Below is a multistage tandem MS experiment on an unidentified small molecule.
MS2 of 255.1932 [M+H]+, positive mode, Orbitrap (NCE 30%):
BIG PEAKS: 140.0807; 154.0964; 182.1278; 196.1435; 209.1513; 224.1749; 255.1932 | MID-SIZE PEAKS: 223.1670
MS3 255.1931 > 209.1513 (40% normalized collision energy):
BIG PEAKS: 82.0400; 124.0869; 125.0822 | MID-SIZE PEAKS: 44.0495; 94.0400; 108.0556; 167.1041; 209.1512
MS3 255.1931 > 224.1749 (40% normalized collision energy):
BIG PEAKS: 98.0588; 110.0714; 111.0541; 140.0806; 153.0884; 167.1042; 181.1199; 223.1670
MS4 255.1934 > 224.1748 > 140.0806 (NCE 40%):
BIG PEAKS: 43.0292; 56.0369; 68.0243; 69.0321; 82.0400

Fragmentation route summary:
C11H23N6O+ -(C2H6O)-> C9H17N6+
C11H23N6O+ -(CH3O)-> C10H20N6+ -(C6H12)-> C4H8N6+
- What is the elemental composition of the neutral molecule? C11H22N6O
- Give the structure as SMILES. CCCNc1nc(NCCC)nc(N(C)OC)n1
